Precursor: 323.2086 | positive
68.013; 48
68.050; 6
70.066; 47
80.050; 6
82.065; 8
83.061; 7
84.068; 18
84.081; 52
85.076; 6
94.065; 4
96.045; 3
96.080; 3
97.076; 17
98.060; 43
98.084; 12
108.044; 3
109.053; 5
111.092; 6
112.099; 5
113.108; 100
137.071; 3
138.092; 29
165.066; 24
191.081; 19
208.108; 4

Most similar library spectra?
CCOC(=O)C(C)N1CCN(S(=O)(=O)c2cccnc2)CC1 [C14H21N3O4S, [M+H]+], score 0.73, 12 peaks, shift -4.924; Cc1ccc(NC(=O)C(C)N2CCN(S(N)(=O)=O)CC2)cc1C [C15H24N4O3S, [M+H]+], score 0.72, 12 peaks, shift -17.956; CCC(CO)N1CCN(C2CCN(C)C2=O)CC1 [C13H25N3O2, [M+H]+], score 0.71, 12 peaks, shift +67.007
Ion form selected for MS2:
[M+H]+
Formulas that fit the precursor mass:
C16H26N4O3 (+2.6 ppm), C14H23FN8 (-5.1 ppm), C10H27N8O2P (+5.8 ppm), C15H30O7 (+6.7 ppm); 17 CHNOPSFCl formulas within 10 ppm
Which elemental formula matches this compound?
C16H26N4O3
Structure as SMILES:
N1(C(C)C(N)=O)CCN(C(=O)c2cc(C(CC)CC)no2)CC1
Instrument:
Bruker timsTOF Pro 2
Collision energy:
60 eV
Collision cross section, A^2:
190.5
